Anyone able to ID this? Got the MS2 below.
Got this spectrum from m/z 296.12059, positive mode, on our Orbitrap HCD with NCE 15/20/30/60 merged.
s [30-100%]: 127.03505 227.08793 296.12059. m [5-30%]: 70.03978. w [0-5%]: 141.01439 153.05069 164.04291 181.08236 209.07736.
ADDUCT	[M+H]+
FORMULA	C14H15F2N3O2
SMILES	C1OC(Cn2cncn2)(c2ccc(F)cc2F)CC1CO
